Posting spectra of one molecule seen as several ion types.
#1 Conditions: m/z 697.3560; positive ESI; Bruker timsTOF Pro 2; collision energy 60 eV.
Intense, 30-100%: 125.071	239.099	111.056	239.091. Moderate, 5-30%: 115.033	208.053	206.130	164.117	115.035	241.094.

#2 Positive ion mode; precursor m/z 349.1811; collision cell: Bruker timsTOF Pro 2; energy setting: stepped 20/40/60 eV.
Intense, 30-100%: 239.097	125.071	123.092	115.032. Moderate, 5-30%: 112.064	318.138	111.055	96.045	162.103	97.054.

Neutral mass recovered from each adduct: 348.1744 from 697.3560 as [2M+H]+; 348.1738 from 349.1811 as [M+H]+.
- Neutral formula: C16H24N6OS
- Which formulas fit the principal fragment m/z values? from the [M+H]+ precursor, 318.138 C15H20N5OS+, 239.097 C10H15N4OS+, 125.071 C6H9N2O+, 123.092 C7H11N2+, 115.032 C4H7N2S+
- What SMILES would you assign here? CCc1nnc(CNC2CC(=O)N(C)C2c2c(C)nn(C)c2C)s1
